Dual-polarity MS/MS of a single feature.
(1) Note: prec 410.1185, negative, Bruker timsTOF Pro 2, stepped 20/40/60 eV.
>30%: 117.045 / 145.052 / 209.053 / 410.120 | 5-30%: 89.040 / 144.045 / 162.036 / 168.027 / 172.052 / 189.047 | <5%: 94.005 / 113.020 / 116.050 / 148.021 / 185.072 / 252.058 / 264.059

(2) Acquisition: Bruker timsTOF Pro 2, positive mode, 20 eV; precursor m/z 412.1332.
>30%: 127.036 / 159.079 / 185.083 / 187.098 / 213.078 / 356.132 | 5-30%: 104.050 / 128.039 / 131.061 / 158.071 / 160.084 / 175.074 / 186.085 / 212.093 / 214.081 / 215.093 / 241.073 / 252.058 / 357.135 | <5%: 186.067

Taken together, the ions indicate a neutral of 411.1258 from 410.1185 as [M-H]-, 411.1259 from 412.1332 as [M+H]+.
formula: C19H15F2N7O2
fragments: from the [M-H]- precursor, 168.027 C8H4F2NO-; 162.036 C9H5FNO-; 145.052 C7H5N4-; 144.045 C9H6NO-; 89.040 C7H5-
smiles: O=C(Cc1noc(Cn2nnc(-c3ccccc3)n2)n1)NCc1ccc(F)cc1F
